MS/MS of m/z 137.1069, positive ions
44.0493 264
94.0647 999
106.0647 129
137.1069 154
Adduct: [M+H]+. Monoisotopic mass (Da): 136.1000. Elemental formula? C8H12N2. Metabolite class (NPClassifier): Alkaloids > Nicotinic acid alkaloids > Pyridine alkaloids. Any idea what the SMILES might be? CNCCc1ccccn1. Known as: betahistine. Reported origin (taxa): Caenorhabditis elegans. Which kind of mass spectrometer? Orbitrap ID-X. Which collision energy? 20% (normalized).
